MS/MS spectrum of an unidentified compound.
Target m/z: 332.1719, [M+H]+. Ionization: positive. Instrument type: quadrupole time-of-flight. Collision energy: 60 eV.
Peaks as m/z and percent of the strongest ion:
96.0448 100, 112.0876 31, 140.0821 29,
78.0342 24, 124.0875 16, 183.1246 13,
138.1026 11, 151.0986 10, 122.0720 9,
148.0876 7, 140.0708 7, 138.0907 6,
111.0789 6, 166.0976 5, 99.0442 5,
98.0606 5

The [M+H]+ assignment implies a neutral mass of 332.1719 - 1.0073 = 331.1646 Da.
Accurate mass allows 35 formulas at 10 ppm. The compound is C16H21N5O3 (+0.6 ppm, 9 rings plus double bonds).
Annotated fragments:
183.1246 C8H15N4O+, loss of C8H7NO2
140.0821 C6H10N3O+, loss of C10H12N2O2
138.1026 C7H12N3+, loss of C9H10N2O3
124.0875 C6H10N3+, loss of C10H12N2O3
112.0876 C5H10N3+, loss of C11H12N2O3
96.0448 C5H6NO+, loss of C11H16N4O2
78.0342 C5H4N+, loss of C11H18N4O3
Here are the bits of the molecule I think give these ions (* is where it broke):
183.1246 *N1CCOC(c2nc(CC)n[nH]2)C1
124.0875 *CC(*)c1nc(CC)n[nH]1
112.0876 *C(*)c1nc(CC)n[nH]1
96.0448 *n1ccccc1=O
With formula C16H21N5O3, the structure that explains the spectrum is CCc1n[nH]c(C2CN(C(=O)CCn3ccccc3=O)CCO2)n1.
